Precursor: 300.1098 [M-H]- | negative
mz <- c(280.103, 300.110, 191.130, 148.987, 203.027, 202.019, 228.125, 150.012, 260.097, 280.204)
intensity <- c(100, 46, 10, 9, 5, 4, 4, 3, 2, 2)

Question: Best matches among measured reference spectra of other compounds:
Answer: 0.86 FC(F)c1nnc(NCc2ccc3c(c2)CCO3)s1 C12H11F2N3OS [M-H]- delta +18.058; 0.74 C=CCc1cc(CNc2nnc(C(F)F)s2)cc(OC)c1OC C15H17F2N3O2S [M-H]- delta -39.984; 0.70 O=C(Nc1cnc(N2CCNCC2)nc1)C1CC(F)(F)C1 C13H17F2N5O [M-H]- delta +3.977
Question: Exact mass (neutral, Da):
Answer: 301.1173
Question: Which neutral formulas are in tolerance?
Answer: C12H17F2N5S (-0.7 ppm), C14H18ClF2N3 (+4.5 ppm), C7H20FN7OS2 (+5.3 ppm); 31 CHNOPSFCl formulas within 10 ppm
Question: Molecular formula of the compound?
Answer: C12H17F2N5S
Question: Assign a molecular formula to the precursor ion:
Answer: C12H16F2N5S-
Question: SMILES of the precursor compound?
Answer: Cn1cc(CNc2nnc(C(F)F)s2)c(C(C)(C)C)n1
Question: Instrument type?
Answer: Bruker timsTOF Pro 2
Question: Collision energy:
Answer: 20 eV
Question: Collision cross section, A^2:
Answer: 174.8
